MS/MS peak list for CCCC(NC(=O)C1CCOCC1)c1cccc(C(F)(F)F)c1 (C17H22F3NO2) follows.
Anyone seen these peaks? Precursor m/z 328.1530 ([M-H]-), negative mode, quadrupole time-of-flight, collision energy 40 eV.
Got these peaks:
DOMINANT (> 30 %): 145.026; 285.099 | INTERMEDIATE (5–30 %): 145.031; 328.149 | MINOR (≤ 5 %): 111.047; 183.127; 298.145
CCS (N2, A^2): 178.7
